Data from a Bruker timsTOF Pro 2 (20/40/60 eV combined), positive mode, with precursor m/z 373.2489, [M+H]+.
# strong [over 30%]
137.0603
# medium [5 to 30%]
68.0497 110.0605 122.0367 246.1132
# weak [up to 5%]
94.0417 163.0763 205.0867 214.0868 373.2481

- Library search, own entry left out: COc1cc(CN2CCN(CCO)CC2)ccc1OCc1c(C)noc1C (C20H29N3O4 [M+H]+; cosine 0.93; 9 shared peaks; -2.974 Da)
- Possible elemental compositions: C22H32N2O3 (+0.9 ppm), C15H32N8OS (-1.0 ppm), C22H32F4 (-6.4 ppm), C11H32N8O6 (-7.7 ppm), C19H36N2O3S (-8.2 ppm); 31 CHNOPSFCl formulas within 10 ppm
- Formula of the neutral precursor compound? C22H32N2O3
- Report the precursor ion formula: C22H33N2O3+
- Compound: N-({4-[(3,5-dimethyl-1,2-oxazol-4-yl)methoxy]-3-methoxyphenyl}methyl)-2,3-dimethylcyclohexan-1-amine
- Molecular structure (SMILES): COc1cc(CNC2CCCC(C)C2C)ccc1OCc1c(C)noc1C
